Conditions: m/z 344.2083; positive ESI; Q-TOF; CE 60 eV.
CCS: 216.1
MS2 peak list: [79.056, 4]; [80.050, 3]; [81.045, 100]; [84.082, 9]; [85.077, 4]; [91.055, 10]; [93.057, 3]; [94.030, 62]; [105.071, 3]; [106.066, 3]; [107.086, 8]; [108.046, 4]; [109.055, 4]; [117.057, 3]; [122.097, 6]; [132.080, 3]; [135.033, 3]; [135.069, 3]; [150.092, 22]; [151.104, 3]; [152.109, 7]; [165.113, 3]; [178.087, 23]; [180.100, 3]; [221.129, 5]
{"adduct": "[M+H]+", "neutral_mass": "343.2008", "precursor_ion": "C18H26N5O2+", "fragments": "221.129 C12H17N2O2+; 178.087 C10H12NO2+; 152.109 C9H14NO+; 150.092 C9H12NO+; 122.097 C8H12N+; 94.030 C5H4NO+; 84.082 C5H10N+; 81.045 C4H5N2+", "formula": "C18H25N5O2", "rdbe": "9", "groups": "amide; tertiary amine; pyridine; piperazine; pyrazole", "smiles": "CC(C)Cc1cc(C(=O)N2CCN(Cc3cn[nH]c3)CC2)cc(O)n1"}
